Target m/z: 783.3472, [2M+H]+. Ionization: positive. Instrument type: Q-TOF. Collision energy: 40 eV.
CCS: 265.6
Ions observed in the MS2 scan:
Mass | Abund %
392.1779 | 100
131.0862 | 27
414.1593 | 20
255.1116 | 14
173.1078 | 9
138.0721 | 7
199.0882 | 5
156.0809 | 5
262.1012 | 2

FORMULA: C23H22FN3O2
FRAGMENTS: 255.1116 C15H15N2O2+; 173.1078 C11H13N2+; 156.0809 C11H10N+
SMILES: CN1C(=O)CC(c2nc(C3CCCc4ccccc43)no2)C1c1ccc(F)cc1
